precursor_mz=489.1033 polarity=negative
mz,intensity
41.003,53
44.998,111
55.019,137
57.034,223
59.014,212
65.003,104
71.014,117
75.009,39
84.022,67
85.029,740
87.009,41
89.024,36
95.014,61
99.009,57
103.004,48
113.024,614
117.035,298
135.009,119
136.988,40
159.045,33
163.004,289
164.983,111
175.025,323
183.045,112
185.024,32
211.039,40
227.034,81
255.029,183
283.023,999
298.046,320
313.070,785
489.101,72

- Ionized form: [M-H]-
- Neutral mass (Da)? 490.1111
- Formula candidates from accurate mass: C23H21F3N4OS2 (-0.6 ppm), C23H22O12 (-1.1 ppm), C17H19Cl2F3N10 (-3.6 ppm); 250 CHNOPSFCl formulas within 5 ppm
- Candidate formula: C23H22O12
- For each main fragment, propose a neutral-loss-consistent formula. 313.070 C17H13O6-; 113.024 C5H5O3-; 85.029 C4H5O2-
- What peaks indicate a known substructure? 175.025 = glucuronate minus water, 113.024 = hexuronic-acid or hexose ring fragment, 59.014 = acetate or sugar cross-ring ion
- Structural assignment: COc1ccc(-c2cc(=O)c3c(O)c(OC)c(OC4OC(C(=O)O)C(O)C(O)C4O)cc3o2)cc1
- Known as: Comanthoside B
- Which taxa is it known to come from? Comanthosphace japonica
- MS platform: Orbitrap ID-X, MSn scans merged into one pseudo-MS2
- CE: NCE 15/20/40/60 merged
